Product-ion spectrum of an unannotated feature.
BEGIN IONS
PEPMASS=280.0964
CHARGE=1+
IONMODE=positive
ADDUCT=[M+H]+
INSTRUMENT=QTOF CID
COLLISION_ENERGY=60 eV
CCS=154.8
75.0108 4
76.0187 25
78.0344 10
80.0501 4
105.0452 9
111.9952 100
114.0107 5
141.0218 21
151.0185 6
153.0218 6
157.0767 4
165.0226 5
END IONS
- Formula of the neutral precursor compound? C12H14ClN5O
- Give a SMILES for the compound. OC1(Cn2ccnn2)CCN(c2ncccc2Cl)C1
